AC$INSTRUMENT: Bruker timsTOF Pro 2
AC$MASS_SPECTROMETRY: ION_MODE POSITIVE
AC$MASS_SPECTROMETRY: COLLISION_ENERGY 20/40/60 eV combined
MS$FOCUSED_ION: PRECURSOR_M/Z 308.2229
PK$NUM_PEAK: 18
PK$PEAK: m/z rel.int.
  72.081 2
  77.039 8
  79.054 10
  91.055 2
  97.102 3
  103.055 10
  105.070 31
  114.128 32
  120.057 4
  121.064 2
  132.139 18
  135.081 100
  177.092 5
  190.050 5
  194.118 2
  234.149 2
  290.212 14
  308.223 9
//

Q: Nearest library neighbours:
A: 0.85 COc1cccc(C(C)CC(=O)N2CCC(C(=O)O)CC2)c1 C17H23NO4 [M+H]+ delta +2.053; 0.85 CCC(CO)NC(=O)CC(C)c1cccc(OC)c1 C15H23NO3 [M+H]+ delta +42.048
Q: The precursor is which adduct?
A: [M+H]+
Q: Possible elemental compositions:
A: C18H29NO3 (+2.9 ppm), C16H31F2NS (+3.6 ppm), C16H26FN5 (-5.2 ppm), C12H30N5O2P (+6.2 ppm), C15H33NO3S (-8.1 ppm); 10 CHNOPSFCl formulas within 10 ppm
Q: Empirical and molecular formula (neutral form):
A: C18H29NO3
Q: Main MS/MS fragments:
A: 290.212 C18H28NO2+, 135.081 C9H11O+, 132.139 C7H18NO+, 114.128 C7H16N+, 105.070 C8H9+
Q: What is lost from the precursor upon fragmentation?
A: H2O (water) to 290.212
Q: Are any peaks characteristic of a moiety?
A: 77.039 = phenyl
Q: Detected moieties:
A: amide, alcohol, methoxy, benzene ring
Q: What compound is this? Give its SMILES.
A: C(CC)(NC(=O)CC(C)c1ccccc1OC)C(O)C(C)C
